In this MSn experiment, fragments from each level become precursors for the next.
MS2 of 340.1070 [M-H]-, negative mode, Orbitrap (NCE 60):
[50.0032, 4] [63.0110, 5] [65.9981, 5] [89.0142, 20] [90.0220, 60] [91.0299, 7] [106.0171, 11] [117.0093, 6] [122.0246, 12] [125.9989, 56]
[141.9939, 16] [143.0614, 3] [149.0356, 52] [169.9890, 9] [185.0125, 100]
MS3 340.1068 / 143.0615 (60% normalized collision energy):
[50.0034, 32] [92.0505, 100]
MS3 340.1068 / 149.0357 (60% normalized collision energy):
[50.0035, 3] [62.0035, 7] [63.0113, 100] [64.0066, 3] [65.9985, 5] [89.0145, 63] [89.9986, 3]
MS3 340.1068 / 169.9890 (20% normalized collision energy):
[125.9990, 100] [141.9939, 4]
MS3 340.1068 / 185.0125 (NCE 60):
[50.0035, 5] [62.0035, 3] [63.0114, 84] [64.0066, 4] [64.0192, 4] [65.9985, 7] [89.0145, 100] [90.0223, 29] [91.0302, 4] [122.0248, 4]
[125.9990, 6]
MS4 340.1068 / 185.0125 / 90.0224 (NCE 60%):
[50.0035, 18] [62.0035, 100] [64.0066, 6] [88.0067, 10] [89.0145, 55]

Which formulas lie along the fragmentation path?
C15H19ClN3O4-, minus C8H14ClNO2 gives C7H5N2O2-
C15H19ClN3O4-, minus C9H16NO2 gives C6H3ClN2O2-
C15H19ClN3O4-, minus C8H13NO2 gives C7H6ClN2O2-, minus C2H4ClO2 gives C5H2N2-
MolecularFormula: C15H20ClN3O4
Q: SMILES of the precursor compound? COC(=O)c1ncc(NC(=O)NCC2CCCC(C)O2)cc1Cl
